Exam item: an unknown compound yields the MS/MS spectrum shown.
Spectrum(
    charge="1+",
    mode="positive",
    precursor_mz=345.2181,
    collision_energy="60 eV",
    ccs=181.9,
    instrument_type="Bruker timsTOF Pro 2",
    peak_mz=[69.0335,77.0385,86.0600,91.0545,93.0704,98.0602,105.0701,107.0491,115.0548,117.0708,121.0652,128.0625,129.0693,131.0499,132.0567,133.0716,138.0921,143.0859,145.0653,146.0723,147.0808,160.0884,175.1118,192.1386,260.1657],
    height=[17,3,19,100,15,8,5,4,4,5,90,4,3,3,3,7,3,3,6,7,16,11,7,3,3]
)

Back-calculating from [M+H]+, 345.2181 - 1.0073 yields a neutral mass of 344.2108 Da.
Mass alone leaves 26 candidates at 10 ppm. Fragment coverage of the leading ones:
C20H28N2O3 +2.4 ppm, 98%
C13H25FN8O2 +6.9 ppm, 94%
C15H26F2N6O -8.1 ppm, 94%
C18H27F3N2O +9.5 ppm, 92%
We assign C20H28N2O3, which fits the MS/MS peaks best (+2.4 ppm; RDBE = 8).
Reading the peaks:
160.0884 C11H12O+, loss of C9H17N2O2
147.0808 C10H11O+, loss of C10H18N2O2
121.0652 C8H9O+, loss of C12H20N2O2
93.0704 C7H9+, loss of C13H20N2O3
91.0545 C7H7+, loss of C13H22N2O3; benzyl/tropylium
86.0600 C4H8NO+, loss of C16H21NO2
69.0335 C4H5O+, loss of C16H24N2O2
The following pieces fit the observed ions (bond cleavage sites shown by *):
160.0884 *CCC(*)Cc1ccccc1OC
147.0808 *CC(*)Cc1ccccc1OC
121.0652 *Cc1ccccc1OC
93.0704 *Cc1ccccc1*
Verdict: N-(4-{2-[(2-methoxyphenyl)methyl]pyrrolidin-1-yl}-4-oxobutyl)cyclopropanecarboxamide, formula C20H28N2O3, SMILES COc1ccccc1CC1CCCN1C(=O)CCCNC(=O)C1CC1.
